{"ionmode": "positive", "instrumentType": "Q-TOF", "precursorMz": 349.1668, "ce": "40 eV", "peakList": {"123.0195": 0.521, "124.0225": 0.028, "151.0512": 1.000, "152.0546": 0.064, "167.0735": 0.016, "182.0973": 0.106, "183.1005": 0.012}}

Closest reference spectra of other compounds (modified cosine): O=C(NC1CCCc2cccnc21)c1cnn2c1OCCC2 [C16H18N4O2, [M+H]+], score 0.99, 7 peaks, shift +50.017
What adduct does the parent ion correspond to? [M+H]+
Neutral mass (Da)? 348.1586
Formulas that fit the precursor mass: C20H20N4O2 (+2.6 ppm), C12H24N6O4S (+4.4 ppm), C17H26F2O3S (+7.0 ppm); 60 CHNOPSFCl formulas within 10 ppm
Write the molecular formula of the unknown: C20H20N4O2
What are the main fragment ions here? 182.0973 C13H12N+; 151.0512 C7H7N2O2+; 123.0195 C5H3N2O2+
In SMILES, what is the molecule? O=C(NC(Cc1ccccc1)c1ccccn1)c1cnn2c1OCCC2
